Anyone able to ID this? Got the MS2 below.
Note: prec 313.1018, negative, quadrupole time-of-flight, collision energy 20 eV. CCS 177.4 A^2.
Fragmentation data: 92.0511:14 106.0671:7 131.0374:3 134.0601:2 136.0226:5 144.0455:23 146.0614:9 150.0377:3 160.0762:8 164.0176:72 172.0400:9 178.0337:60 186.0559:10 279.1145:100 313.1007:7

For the [M-H]- case the neutral comes to 313.1018 + 1.0073 = 314.1091 Da.
53 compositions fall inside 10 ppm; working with C17H18N2O2S (+0.6 ppm; RDBE 10).
MS2 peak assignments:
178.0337 C9H8NOS-, loss of C8H9NO
164.0176 C8H6NOS-, loss of C9H11NO
146.0614 C9H8NO-, loss of C8H9NOS
106.0671 C7H8N-, loss of C10H9NO2S
92.0511 C6H6N-, loss of C11H11NO2S
Fragment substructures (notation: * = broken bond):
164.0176 *SCC(=O)Nc1ccccc1
146.0614 *CC(=O)Nc1ccc(C)cc1
106.0671 *Nc1ccc(C)cc1
92.0511 *Nc1ccccc1
Spectrum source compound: Cc1ccc(NC(=O)CSCC(=O)Nc2ccccc2)cc1, C17H18N2O2S.
